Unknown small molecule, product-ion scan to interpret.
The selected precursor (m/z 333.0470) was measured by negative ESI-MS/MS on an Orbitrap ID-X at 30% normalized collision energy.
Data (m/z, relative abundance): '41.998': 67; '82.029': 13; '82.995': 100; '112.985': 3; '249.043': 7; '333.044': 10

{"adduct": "[M-H]-", "formula": "C16H15ClN2O2S", "smiles": "N1(c2ccc(Cl)cc2)CC(CNC(=O)c2cccs2)CC1=O"}
